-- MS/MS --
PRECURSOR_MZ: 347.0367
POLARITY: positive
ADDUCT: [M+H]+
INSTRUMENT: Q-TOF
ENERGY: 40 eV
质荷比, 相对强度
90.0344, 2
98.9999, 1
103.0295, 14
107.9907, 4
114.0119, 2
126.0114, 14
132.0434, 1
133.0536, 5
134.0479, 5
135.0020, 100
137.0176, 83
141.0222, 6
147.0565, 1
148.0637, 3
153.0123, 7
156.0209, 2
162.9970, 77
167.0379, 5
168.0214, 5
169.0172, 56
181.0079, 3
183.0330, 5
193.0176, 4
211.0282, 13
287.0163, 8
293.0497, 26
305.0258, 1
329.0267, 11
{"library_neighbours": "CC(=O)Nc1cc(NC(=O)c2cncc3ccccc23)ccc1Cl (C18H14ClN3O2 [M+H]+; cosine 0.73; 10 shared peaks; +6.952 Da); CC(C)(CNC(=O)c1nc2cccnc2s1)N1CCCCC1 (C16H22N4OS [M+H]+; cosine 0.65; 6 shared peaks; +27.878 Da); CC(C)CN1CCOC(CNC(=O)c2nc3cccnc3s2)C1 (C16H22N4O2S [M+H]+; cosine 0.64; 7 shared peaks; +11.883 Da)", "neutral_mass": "346.0291", "candidate_formulas": "C15H11ClN4O2S (+0.9 ppm), C13H12F6S2 (+2.8 ppm), C14H16FO3PS2 (+9.2 ppm); 142 CHNOPSFCl formulas within 10 ppm", "formula": "C15H11ClN4O2S", "smiles": "CC(=O)Nc1cc(NC(=O)c2nc3cccnc3s2)ccc1Cl"}
